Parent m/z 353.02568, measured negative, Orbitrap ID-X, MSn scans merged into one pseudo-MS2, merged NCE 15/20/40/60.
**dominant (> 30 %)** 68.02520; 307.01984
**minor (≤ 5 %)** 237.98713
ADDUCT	[M+HCOO]-
FORMULA	C12H13BrN4O
SMILES	CC(CC(=O)Nc1ccc(Br)cc1)n1cncn1
